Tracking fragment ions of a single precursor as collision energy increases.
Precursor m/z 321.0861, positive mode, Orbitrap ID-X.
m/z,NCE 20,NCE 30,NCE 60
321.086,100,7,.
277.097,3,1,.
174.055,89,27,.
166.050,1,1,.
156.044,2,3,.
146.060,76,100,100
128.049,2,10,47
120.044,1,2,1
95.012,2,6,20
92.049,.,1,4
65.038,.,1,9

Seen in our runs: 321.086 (C18H13N2O4+) tops the low-energy scan, 146.060 (C9H8NO+) tops the high-energy scan.
PRECURSOR_TYPE: [M+H]+. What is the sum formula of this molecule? C18H12N2O4. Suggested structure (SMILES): O=C(OCc1cc(-c2ccco2)on1)c1ccc2ccccc2n1.
